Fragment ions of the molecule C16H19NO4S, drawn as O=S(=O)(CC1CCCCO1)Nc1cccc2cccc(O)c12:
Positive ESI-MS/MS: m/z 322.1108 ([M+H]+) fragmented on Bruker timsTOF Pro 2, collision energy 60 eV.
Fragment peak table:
mz,int
103.0548,0.063
114.0471,0.066
127.0547,0.029
130.0658,0.537
131.0500,0.071
140.0504,0.030
141.0572,0.028
144.0815,0.041
146.0608,0.079
159.0686,1.000
174.0559,0.039
CCS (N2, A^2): 169.5
